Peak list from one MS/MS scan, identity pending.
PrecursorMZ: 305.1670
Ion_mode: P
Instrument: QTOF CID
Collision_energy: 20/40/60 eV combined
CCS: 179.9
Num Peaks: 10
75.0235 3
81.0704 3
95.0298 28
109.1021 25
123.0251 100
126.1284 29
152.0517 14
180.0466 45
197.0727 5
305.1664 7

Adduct [M+H-H2O]+ -> M = 305.1670 + 17.0033 = 322.1703 Da
Against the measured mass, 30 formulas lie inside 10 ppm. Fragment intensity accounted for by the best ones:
C17H23FN2O3 +3.2 ppm, 100%
C11H24FN6O2P +6.4 ppm, 100%
C10H20F2N8O2 +7.9 ppm, 100%
Fragments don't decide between C17H23FN2O3 and C10H20F2N8O2 here. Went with C17H23FN2O3 (+3.2 ppm, RDBE 7).
The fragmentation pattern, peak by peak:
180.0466 C9H7FNO2+, loss of C8H15N
126.1284 C8H16N+, loss of C9H6FNO2
123.0251 C7H4FO+, loss of C10H18N2O
109.1021 C8H13+, loss of C9H9FN2O2
95.0298 C6H4F+, loss of C11H18N2O2
Candidate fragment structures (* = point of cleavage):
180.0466 *C(=O)CNC(=O)c1ccc(F)cc1
126.1284 *NCC1(*)CCCCCC1
123.0251 *C(=O)c1ccc(F)cc1
109.1021 *CC1(*)CCCCCC1
Here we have 2-[(4-fluorophenyl)formamido]-N-[(1-hydroxycycloheptyl)methyl]acetamide, C17H23FN2O3, whose SMILES is O=C(CNC(=O)c1ccc(F)cc1)NCC1(O)CCCCCC1.
